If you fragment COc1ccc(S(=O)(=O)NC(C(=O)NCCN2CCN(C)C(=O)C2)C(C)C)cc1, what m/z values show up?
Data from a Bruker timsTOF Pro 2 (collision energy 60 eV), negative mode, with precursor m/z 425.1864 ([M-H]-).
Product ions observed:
strong (>30%): 107.051 171.000 171.012 186.023
medium (5-30%): 92.027 107.038 108.022 155.988
CCS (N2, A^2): 203.8
